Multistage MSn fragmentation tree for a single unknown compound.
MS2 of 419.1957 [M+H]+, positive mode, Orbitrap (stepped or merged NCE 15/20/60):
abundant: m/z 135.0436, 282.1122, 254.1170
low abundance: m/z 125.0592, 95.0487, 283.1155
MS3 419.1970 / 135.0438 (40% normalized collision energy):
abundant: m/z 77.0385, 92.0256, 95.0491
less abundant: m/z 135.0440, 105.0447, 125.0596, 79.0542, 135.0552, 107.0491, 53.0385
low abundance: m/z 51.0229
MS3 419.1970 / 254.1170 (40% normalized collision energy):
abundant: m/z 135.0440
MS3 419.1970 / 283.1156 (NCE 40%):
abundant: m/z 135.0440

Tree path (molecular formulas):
C25H27N2O4+, minus C17H20N2O2 gives C8H7O2+
C25H27N2O4+, minus C9H11NO2 gives C16H16NO2+
Which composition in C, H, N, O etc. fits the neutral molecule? C25H26N2O4. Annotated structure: CCOc1ccc(NC(=O)C(Cc2ccccc2)NC(=O)c2ccc(OC)cc2)cc1.
